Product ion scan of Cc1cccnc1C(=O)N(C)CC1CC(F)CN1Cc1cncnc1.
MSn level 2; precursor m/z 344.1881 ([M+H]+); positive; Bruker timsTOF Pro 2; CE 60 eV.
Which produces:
weak: [95.0600 [C5H7N2+],120.0444 [C7H6NO+],133.0763 [C8H9N2+],194.1091 [C10H13FN3+]]
medium: [65.0387 [C5H5+],66.0338 [C4H4N+],80.0497 [C5H6N+]]
strong: [92.0495 [C6H6N+],93.0448 [C5H5N2+]]
CCS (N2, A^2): 175.8
